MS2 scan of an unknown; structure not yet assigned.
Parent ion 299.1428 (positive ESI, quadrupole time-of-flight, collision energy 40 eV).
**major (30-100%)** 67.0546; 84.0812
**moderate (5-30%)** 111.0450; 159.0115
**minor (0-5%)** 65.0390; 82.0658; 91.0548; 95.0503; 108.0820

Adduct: [M+H]+. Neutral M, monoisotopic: 298.1351. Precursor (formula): C14H23N2O3S+. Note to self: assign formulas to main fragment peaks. 159.0115 C6H7O3S+, 84.0812 C5H10N+, 67.0546 C5H7+. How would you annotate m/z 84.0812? C5H10N+. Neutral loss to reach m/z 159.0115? C8H16N2. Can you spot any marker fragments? 84.0812 = tetrahydropyridinium (piperidine type). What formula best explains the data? C14H22N2O3S. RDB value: 5. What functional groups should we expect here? secondary amine, sulfonamide, piperidine, pyrrolidine, furan. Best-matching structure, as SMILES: Cc1cc(S(=O)(=O)N(C)C2CC3CCC(C2)N3)c(C)o1. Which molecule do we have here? N-{8-azabicyclo[3.2.1]octan-3-yl}-N,2,5-trimethylfuran-3-sulfonamide.
